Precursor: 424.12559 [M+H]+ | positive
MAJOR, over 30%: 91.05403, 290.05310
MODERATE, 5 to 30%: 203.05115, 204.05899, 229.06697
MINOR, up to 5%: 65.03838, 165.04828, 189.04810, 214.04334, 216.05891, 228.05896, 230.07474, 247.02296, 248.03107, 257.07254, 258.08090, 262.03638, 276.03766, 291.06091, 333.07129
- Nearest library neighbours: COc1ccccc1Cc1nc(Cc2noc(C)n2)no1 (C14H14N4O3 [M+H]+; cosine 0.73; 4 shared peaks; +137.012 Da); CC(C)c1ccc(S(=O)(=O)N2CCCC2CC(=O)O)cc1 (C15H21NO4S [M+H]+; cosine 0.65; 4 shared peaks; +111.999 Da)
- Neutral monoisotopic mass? 423.1188
- Candidate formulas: C14H31Cl2N3O3S2 (-0.2 ppm), C14H22ClF4N3O5 (-0.2 ppm), C21H21N5OS2 (-1.0 ppm), C18H22N3O7P (-2.9 ppm), C17H23F2NO7S (+4.7 ppm); 102 CHNOPSFCl formulas within 5 ppm
- Elemental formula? C21H21N5OS2
- Are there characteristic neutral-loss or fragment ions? 91.05403 = benzyl/tropylium
- Structure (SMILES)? CC(=O)CSc1nnc(-c2sc3nc(C)cc(C)c3c2N)n1Cc1ccccc1
- MS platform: Orbitrap ID-X
- Which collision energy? 60% (normalized)
